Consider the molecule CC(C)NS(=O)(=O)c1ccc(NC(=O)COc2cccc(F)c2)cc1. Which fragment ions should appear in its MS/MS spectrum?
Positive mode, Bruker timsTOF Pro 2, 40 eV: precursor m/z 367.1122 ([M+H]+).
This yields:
+++ 30-100%: [125.040 [C7H6FO+]	133.053 [C8H7NO+]]
++ 5-30%: [95.030 [C6H4F+]	104.051	105.058	108.045	120.045	132.045]
